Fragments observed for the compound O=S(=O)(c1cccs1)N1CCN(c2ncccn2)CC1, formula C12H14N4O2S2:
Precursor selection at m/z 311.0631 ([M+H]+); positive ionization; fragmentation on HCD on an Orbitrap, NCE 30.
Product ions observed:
BEGIN PEAKS
{96.055, 1000}
{311.063, 422}
{163.098, 321}
{121.063, 233}
{69.057, 219}
{122.071, 93}
{68.049, 80}
{164.105, 75}
{136.087, 67}
{120.055, 26}
{134.071, 25}
END PEAKS
